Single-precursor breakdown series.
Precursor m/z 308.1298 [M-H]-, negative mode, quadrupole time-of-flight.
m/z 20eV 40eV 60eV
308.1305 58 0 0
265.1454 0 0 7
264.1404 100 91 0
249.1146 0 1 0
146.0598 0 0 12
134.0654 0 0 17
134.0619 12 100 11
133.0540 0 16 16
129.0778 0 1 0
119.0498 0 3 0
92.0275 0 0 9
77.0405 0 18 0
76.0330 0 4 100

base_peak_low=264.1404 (C18H18NO-); base_peak_high=76.0330 (C6H4-)
FRAGMENTS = 264.1404 C18H18NO-, 146.0598 C9H8NO-, 134.0619 C8H8NO-, 133.0540 C8H7NO-, 77.0405 C6H5-, 76.0330 C6H4-
FORMULA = C19H19NO3
SMILES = c1(C(=O)N(C)C2CCc3ccccc3C2)ccc(C(=O)O)cc1
